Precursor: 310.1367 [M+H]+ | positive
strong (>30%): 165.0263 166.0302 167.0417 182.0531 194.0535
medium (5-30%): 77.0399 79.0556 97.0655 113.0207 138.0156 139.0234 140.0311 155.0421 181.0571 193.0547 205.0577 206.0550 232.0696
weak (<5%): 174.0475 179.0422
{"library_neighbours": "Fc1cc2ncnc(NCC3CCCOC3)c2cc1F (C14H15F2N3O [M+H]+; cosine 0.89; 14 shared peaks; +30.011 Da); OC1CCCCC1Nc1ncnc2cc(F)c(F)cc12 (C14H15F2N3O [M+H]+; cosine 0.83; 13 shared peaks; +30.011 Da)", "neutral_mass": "309.1289", "candidate_formulas": "C10H23N5O2S2 (+0.3 ppm), C15H17F2N3O2 (+1.7 ppm), C9H19N5O7 (+3.2 ppm), C13H22F2NO3P (-3.6 ppm); 31 CHNOPSFCl formulas within 10 ppm", "formula": "C15H17F2N3O2", "precursor_ion": "C15H18F2N3O2+", "smiles": "O(C)C1(CNc2ncnc3cc(F)c(F)cc23)CCOCC1", "instrument": "Bruker timsTOF Pro 2", "collision_energy": "60 eV", "ccs": "171.0"}
